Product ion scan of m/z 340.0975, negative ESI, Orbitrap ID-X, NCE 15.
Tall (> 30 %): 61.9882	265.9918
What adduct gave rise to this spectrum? [M+Cl]-
Formula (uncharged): C17H15N5O
Can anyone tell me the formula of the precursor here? C17H15ClN5O-
